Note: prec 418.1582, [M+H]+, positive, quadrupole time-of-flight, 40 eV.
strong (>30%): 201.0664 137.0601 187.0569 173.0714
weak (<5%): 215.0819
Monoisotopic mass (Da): 417.1500. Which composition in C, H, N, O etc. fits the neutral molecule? C21H21F2N3O4. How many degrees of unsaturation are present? 12. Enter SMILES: COc1cc(CN(C)C(=O)CCc2nc3ccccc3c(=O)[nH]2)ccc1OC(F)F.
